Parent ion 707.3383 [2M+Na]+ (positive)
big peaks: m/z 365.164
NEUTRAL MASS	342.1744
FORMULA	C20H23FN2O2
INSTRUMENT	Bruker timsTOF Pro 2
COLLISION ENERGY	40 eV
CCS	271.4
